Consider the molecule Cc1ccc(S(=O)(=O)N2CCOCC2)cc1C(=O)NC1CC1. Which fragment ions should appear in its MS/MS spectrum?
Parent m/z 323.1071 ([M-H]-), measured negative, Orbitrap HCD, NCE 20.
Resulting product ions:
        m/z abundance %
=======================
    82.0293           3
   150.0224          22
   238.0536           7
   240.0694          39
   279.0804           5
   323.1066         100
